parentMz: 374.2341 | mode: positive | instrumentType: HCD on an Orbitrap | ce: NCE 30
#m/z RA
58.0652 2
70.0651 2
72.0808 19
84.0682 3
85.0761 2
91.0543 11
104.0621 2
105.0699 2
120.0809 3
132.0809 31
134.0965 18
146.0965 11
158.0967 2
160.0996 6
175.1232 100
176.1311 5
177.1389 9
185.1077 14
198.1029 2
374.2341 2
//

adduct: [M+H]+
formula: C23H27N5
smiles: N(=Cc1c(C)nn(-c2ccccc2)c1C)N1CCN(Cc2ccccc2)CC1
name: SANT-1
